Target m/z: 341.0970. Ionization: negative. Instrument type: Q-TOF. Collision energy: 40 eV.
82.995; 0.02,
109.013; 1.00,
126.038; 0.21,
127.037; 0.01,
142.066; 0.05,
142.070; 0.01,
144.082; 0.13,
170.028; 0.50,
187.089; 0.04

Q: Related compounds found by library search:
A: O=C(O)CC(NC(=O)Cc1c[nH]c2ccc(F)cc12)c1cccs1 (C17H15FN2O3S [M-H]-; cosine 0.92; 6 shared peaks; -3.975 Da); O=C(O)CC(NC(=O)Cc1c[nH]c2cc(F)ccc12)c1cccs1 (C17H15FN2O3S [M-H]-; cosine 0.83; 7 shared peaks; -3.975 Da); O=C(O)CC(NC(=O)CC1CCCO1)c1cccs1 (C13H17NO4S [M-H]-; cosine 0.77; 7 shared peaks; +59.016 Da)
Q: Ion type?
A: [M-H]-
Q: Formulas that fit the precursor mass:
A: C18H18N2O3S (+1.4 ppm), C17H20ClFO4 (+2.5 ppm), C9H23N6O2PS2 (-5.5 ppm), C20H16F2O3 (-7.2 ppm); 88 CHNOPSFCl formulas within 10 ppm
Q: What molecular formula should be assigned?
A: C18H18N2O3S
Q: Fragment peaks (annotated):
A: 187.089 C11H11N2O-, 170.028 C7H8NO2S-, 144.082 C10H10N-, 142.066 C10H8N-, 126.038 C6H8NS-, 109.013 C6H5S-
Q: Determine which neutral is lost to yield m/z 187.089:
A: C7H6O2S
Q: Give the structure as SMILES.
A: Cc1cccc2c(CC(=O)NC(CC(=O)O)c3cccs3)c[nH]c12
